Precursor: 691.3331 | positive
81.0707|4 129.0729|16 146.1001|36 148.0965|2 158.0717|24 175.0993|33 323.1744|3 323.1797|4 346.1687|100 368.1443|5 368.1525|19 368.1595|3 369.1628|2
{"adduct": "[2M+H]+", "neutral_mass": "345.1623", "formula": "C17H23N5OS", "groups": "urea, thioether, benzene ring", "smiles": "CSC1CCCCC1NC(=O)NCc1cccc(-n2cncn2)c1", "instrument": "Bruker timsTOF Pro 2", "collision_energy": "20/40/60 eV combined", "ccs": "254.8"}
